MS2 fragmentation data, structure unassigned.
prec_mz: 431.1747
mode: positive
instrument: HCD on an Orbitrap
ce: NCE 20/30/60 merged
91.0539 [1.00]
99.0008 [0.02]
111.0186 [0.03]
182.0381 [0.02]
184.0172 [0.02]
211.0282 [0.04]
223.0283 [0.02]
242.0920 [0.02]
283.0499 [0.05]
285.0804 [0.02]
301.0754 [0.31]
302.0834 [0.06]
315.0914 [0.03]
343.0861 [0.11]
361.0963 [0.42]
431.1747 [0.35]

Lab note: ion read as [M+H]+, so M = 431.1747 - 1.0073 = 430.1674 Da.
Filtering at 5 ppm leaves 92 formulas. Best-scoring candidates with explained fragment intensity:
C21H26N4O4S -0.1 ppm, 98%
C15H25F3N4O7 -0.3 ppm, 96%
C12H28FN8O4PS -0.4 ppm, 97%
Highest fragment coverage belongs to C21H26N4O4S, which deviates by -0.1 ppm and has RDBE 11.
Observed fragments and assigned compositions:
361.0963 C16H17N4O4S+, loss of C5H10
343.0861 C16H15N4O3S+, loss of C5H12O
301.0754 C14H13N4O2S+, loss of C7H14O2
211.0282 C7H7N4O2S+, loss of C14H20O2
91.0539 C7H7+, loss of C14H20N4O4S; benzyl/tropylium
Explained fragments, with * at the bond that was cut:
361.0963 *OC(=O)CSc1nc2c(c(=O)n(Cc3ccccc3)c(=O)n2C)n1C
343.0861 *C(=O)CSc1nc2c(c(=O)n(Cc3ccccc3)c(=O)n2C)n1C
301.0754 *Sc1nc2c(c(=O)n(Cc3ccccc3)c(=O)n2C)n1C
211.0282 *Sc1nc2c(c(=O)n(*)c(=O)n2C)n1C
Spectrum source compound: CCCCCOC(=O)CSc1nc2c(c(=O)n(Cc3ccccc3)c(=O)n2C)n1C, C21H26N4O4S.
